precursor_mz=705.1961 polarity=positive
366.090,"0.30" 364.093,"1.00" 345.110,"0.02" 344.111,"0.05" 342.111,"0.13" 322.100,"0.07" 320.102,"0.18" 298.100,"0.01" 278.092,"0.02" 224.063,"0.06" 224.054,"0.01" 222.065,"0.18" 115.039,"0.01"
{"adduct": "[2M+Na]+", "neutral_mass": "341.1030", "formula": "C16H20ClNO5", "smiles": "C1CCC(C(=O)O)(C(=O)Nc2ccc(OCC(C)C)c(Cl)c2)O1", "instrument": "Bruker timsTOF Pro 2", "collision_energy": "stepped 20/40/60 eV", "ccs": "258.0"}
